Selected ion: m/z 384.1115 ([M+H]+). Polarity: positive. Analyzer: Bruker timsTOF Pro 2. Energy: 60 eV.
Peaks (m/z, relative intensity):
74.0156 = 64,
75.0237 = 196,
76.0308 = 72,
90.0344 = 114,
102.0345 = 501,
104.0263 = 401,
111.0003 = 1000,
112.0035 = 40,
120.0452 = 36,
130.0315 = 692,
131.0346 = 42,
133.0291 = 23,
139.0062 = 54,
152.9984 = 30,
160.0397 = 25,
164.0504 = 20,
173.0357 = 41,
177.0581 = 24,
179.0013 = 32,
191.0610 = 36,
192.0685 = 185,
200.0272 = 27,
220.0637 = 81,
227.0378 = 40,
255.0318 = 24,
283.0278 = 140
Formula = C20H18ClN3O3
Smiles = O=C(c1ccccc1-c1nc(-c2cccc(Cl)c2)no1)N1CCCC(O)C1
Name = 1-{2-[3-(3-chlorophenyl)-1,2,4-oxadiazol-5-yl]benzoyl}piperidin-3-ol
